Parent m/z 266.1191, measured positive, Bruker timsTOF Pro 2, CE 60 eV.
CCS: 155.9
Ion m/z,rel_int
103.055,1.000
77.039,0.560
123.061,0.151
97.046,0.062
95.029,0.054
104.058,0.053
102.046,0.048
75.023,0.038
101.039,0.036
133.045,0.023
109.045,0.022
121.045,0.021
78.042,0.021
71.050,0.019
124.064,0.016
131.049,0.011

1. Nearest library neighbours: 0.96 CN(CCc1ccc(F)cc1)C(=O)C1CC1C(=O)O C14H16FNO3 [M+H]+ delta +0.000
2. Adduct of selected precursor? [M+H]+
3. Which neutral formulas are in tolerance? C14H16FNO3 (+1.5 ppm), C17H15NO2 (+5.8 ppm), C9H19N3O4S (+8.3 ppm), C12H16ClN5 (+9.1 ppm); 17 CHNOPSFCl formulas within 10 ppm
4. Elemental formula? C14H16FNO3
5. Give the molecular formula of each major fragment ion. 123.061 C8H8F+; 103.055 C8H7+; 102.046 C8H6+; 101.039 C8H5+; 97.046 C6H6F+; 95.029 C6H4F+; 77.039 C6H5+; 75.023 C6H3+
6. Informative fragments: 109.045 = fluorobenzyl; 77.039 = phenyl
7. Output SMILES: O=C(NC1CCOc2c(F)cccc21)C1CCCO1
